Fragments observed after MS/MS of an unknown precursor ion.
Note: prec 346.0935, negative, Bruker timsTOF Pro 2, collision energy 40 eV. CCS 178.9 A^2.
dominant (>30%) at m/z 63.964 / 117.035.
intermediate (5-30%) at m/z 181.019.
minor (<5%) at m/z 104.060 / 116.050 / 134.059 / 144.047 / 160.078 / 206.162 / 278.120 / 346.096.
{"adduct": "[M-H]-", "neutral_mass": "347.0991", "precursor_ion": "C18H17FNO3S-", "fragments": "181.019 C8H7NO2S-, 116.050 C8H6N-, 63.964 O2S-", "formula": "C18H18FNO3S", "rdbe": "10", "groups": "sulfonamide; benzene ring; furan; aryl fluoride", "smiles": "Cc1ccc(CS(=O)(=O)NC(C)c2cc3ccccc3o2)c(F)c1"}
